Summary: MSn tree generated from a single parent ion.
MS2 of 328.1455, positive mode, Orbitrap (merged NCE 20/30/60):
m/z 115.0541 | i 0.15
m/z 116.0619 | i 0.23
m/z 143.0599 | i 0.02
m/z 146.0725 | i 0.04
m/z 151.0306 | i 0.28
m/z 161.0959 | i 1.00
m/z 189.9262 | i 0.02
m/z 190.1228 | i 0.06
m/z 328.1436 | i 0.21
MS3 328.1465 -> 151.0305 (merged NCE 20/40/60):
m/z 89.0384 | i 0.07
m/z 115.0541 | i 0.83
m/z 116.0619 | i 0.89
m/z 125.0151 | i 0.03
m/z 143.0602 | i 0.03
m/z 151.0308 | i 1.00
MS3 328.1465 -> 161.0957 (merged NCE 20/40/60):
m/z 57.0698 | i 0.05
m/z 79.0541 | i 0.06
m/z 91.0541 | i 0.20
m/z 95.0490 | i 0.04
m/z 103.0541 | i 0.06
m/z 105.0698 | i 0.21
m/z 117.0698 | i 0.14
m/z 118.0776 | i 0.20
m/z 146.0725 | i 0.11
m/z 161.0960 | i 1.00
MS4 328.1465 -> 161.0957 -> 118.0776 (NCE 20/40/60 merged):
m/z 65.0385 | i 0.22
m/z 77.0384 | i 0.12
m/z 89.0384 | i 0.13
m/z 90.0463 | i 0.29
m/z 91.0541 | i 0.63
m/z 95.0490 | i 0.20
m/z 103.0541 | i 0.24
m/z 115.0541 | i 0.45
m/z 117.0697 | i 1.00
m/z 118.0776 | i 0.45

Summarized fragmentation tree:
C20H23ClNO+ -(C11H15NO)-> C9H8Cl+
C20H23ClNO+ -(C9H10ClN)-> C11H13O+ -(C2H3O)-> C9H10+
1. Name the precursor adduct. [M+H-H2O]+
2. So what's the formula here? C20H24ClNO2
3. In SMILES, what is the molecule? CC(C)(C)c1ccc(C(=O)NCCC(O)c2cccc(Cl)c2)cc1
4. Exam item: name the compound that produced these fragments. 4-tert-butyl-N-[3-(3-chlorophenyl)-3-hydroxypropyl]benzamide
